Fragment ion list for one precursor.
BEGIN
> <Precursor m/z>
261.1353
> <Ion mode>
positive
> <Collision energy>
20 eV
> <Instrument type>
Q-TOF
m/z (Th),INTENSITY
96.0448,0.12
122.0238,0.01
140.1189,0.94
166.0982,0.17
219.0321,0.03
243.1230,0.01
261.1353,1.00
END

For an [M+H]+ ion, the uncharged species has mass 261.1353 - 1.0073 = 260.1280 Da.
Within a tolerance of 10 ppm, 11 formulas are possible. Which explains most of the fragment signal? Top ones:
C10H17FN4O3 -1.7 ppm, 97%
C13H16N4O2 +2.7 ppm, 98%
C11H21N2O3P -3.7 ppm, 97%
C8H17ClN8 +6.0 ppm, 97%
Annotation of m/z 243.1230 as C13H15N4O+ requires C13H16N4O2; C8H17ClN8 cannot supply it.
Most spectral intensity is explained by C13H16N4O2; it sits at +2.7 ppm with RDBE 8.
So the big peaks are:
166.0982 C8H12N3O+, loss of C5H5NO
140.1189 C7H14N3+, loss of C6H3NO2
96.0448 C5H6NO+, loss of C8H11N3O
Substructures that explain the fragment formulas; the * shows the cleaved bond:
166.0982 *C(=O)Nc1cc(CCC)nn1C
140.1189 *Nc1cc(CCC)nn1C
96.0448 *c1ncccc1O
In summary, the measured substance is c1(NC(=O)c2ncccc2O)cc(CCC)nn1C, of composition C13H16N4O2.
